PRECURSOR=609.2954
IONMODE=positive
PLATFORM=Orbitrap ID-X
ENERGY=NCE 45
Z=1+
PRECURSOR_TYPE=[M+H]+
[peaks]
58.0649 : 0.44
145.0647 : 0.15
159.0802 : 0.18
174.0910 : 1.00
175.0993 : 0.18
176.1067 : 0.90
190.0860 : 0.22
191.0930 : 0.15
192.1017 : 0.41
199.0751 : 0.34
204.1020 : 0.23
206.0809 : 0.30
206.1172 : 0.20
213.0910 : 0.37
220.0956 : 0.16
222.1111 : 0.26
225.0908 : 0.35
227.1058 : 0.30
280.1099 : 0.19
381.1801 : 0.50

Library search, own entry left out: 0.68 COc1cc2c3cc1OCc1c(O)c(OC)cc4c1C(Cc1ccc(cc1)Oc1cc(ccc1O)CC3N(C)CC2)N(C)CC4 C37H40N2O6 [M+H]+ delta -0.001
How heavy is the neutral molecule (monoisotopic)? 608.2886
Formulas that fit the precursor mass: C28H50FN2O5PS2 (-0.3 ppm), C37H40N2O6 (-0.8 ppm), C29H38FN10O2P (-3.2 ppm), C35H45FN2O2S2 (-4.2 ppm); 261 CHNOPSFCl formulas within 5 ppm
What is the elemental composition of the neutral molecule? C37H40N2O6
Report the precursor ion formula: C37H41N2O6+
Chemical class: Lignans, neolignans and related compounds
Moieties: phenol, methoxy, tertiary amine, benzene ring
Output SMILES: COc1cc2c3cc1Oc1c(OC)c(OC)cc4c1C(Cc1ccc(O)c(c1)Oc1ccc(cc1)CC3N(C)CC2)N(C)CC4
What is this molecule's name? Berbamine
Most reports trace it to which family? Berberidaceae
